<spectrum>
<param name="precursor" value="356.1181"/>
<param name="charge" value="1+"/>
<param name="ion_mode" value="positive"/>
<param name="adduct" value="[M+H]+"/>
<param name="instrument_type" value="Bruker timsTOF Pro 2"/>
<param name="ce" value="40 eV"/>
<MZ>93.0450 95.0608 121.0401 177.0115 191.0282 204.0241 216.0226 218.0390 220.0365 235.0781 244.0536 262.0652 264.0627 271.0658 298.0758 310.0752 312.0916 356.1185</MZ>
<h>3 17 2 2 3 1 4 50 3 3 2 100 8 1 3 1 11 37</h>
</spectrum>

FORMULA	C17H17N5O2S
SMILES	Cc1cnc(C(=O)Nc2ccc3nc(N4CCOCC4)sc3c2)cn1
